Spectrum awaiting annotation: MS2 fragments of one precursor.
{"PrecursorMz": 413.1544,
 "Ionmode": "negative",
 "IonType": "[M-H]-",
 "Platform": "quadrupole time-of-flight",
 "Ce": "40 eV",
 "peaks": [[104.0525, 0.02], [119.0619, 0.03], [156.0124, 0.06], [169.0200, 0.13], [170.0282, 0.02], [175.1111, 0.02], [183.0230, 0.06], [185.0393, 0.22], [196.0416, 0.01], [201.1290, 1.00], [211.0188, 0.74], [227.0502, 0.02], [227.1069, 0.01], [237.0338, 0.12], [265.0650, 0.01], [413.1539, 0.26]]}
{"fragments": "237.0338 C10H9N2O3S-, 201.1290 C14H17O-, 185.0393 C7H9N2O2S-, 183.0230 C7H7N2O2S-, 169.0200 C7H7NO2S-, 156.0124 C6H6NO2S-", "formula": "C22H26N2O4S", "groups": "amide, sulfonamide, benzene ring", "smiles": "CC(C)c1ccc2c(c1)C1(CCO2)CC1C(=O)NCc1ccc(S(N)(=O)=O)cc1"}
